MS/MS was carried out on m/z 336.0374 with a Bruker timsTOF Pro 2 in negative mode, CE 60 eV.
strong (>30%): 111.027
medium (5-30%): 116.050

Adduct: [M-H]-
Candidate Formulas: C13H15ClF2NO3P (+0.2 ppm), C15H15NO4S2 (+1.3 ppm), C9H12ClF4N3O4 (-1.7 ppm), C10H16ClN5O2S2 (+3.8 ppm); 98 CHNOPSFCl formulas within 10 ppm
Formula: C15H15NO4S2
Precursor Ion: C15H14NO4S2-
Fragments: 116.050 C8H6N-; 111.027 C6H7S-
Smiles: CCc1ccc(S(=O)(=O)N2CC(C(=O)O)c3ccccc32)s1
